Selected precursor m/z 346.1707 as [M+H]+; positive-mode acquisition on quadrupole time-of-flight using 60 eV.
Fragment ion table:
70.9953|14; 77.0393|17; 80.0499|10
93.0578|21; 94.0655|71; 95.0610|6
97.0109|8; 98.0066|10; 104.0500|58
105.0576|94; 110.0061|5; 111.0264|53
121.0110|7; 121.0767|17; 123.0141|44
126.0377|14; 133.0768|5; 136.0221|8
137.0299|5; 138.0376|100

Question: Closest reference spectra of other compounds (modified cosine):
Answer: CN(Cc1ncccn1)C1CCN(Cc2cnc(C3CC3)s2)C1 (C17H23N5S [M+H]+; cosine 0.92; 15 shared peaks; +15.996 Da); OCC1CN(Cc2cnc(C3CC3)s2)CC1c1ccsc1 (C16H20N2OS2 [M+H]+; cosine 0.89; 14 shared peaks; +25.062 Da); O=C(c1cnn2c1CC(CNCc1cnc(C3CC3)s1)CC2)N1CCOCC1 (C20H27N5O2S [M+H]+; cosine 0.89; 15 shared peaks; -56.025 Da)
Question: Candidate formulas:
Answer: C17H23N5OS (+3.2 ppm), C11H25F2N5O3S (-3.5 ppm), C15H25FN3O3P (+4.8 ppm), C11H23ClF3N7 (-6.2 ppm), C11H28ClN5O3S (+9.5 ppm); 45 CHNOPSFCl formulas within 10 ppm
Question: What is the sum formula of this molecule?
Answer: C17H23N5OS
Question: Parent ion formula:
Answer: C17H24N5OS+
Question: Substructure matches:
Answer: lactam, secondary amine, pyrazole, thiazole
Question: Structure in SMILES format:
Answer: CN1C(=O)CC(CNCc2cnc(C3CC3)s2)C1c1cnn(C)c1
